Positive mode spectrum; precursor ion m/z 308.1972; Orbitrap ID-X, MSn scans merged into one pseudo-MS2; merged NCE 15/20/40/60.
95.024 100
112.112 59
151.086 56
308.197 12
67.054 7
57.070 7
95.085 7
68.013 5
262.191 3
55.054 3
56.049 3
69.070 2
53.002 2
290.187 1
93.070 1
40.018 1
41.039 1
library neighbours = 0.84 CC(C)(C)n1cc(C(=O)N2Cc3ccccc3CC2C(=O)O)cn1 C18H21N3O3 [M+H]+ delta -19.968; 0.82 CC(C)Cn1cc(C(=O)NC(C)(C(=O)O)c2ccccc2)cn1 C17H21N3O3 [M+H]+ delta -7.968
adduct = [M+H]+
candidate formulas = C16H25N3O3 (+1.1 ppm), C11H26ClN7O (+3.9 ppm), C14H30NO4P (-4.3 ppm), C15H30ClNO3 (-4.9 ppm); 8 CHNOPSFCl formulas within 5 ppm
formula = C16H25N3O3
rdbe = 6
smiles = N(C(=O)c1cnn(C(C)(C)C)c1)C1(C(=O)O)CCCCCC1
